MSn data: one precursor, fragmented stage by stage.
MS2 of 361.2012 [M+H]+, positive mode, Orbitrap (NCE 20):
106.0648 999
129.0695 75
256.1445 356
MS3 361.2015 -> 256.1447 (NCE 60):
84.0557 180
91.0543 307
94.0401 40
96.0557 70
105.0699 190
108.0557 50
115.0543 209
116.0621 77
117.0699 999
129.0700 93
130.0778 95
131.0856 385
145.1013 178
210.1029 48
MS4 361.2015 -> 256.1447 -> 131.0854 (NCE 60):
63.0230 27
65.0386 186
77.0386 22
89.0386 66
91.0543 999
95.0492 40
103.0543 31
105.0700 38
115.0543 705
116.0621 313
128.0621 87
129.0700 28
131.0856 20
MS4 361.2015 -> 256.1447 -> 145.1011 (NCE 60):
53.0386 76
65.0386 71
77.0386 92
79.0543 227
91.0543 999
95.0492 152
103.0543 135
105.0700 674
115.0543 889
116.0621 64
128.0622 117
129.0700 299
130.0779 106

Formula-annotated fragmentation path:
C22H25N4O+ -(C7H7N)-> C15H18N3O+ -(C5H7N3O)-> C10H11+
C22H25N4O+ -(C7H7N)-> C15H18N3O+ -(C4H5N3O)-> C11H13+
FORMULA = C22H24N4O
SMILES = Cc1ccccc1C1(C(=O)Nc2ccn(CCc3ccncc3)n2)CCC1
